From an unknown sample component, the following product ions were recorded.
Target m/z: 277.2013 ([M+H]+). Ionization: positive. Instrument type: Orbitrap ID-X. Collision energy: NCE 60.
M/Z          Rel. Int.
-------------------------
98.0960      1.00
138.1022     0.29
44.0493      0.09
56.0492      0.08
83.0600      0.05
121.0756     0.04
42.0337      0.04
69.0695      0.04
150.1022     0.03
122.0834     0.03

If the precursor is [M+H]+, then M = 277.2013 - 1.0073 = 276.1940 Da.
4 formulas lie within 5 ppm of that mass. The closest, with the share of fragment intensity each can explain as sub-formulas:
C14H28O5 +1.3 ppm, 2%
C15H32S2 -1.9 ppm, 2%
C8H21FN10 +2.0 ppm, 96%
C15H24N4O -3.6 ppm, 100%
Fragment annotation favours C15H24N4O, with a -3.6 ppm error and RDBE of 6.
Assigned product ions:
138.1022 C7H12N3+, loss of C8H13NO
121.0756 C7H9N2+, loss of C8H16N2O
98.0960 C6H12N+, loss of C9H13N3O
56.0492 C3H6N+, loss of C12H19N3O
44.0493 C2H6N+, loss of C13H19N3O
Matched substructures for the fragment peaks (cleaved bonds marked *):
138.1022 *Nc1cc(C)nc(CC)n1
121.0756 *c1cc(C)nc(CC)n1
98.0960 *CC1CCN(*)CC1
Assigned: 1-(4-{[(2-ethyl-6-methylpyrimidin-4-yl)amino]methyl}piperidin-1-yl)ethan-1-one / C15H24N4O / CCc1nc(C)cc(NCC2CCN(C(C)=O)CC2)n1
